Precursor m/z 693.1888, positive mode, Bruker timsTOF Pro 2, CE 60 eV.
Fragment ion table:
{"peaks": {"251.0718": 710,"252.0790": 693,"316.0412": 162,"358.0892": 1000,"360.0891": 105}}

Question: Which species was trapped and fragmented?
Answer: [2M+Na]+
Question: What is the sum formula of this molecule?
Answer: C17H18FNO3S
Question: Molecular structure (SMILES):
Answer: CC(C)S(=O)(=O)Cc1cccc(NC(=O)c2cccc(F)c2)c1
